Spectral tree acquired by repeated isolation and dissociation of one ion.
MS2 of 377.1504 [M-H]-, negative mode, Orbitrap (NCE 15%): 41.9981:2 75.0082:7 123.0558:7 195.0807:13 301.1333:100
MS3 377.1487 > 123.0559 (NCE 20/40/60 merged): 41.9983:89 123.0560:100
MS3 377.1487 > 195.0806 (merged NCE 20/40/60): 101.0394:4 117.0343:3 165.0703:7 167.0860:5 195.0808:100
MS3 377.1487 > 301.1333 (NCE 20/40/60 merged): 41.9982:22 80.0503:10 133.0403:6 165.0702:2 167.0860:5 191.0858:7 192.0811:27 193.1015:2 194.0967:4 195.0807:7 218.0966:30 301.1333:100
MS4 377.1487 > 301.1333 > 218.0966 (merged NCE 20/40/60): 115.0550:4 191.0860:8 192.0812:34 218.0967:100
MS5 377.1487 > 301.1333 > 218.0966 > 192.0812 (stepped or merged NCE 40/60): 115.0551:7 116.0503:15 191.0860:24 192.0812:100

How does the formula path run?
C22H21N2O4- -(C16H14O3)-> C6H7N2O-
C22H21N2O4- -(C8H10N2O3)-> C14H11O-
C22H21N2O4- -(C2H4O3)-> C20H17N2O-
Question: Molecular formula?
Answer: C22H22N2O4
Question: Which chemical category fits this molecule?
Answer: Benzenoids > Benzene and substituted derivatives > Diphenylmethanes
Question: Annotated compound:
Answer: Ambrisentan
Question: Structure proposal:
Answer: COC(c1ccccc1)(c1ccccc1)C(Oc1nc(C)cc(C)n1)C(=O)O
